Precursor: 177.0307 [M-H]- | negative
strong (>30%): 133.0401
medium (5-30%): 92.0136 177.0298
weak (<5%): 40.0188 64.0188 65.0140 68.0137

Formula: C8H6N2O3
Smiles: O=C(O)c1cc(-c2ccco2)[nH]n1
Instrument: Orbitrap ID-X
Collision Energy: NCE 15%
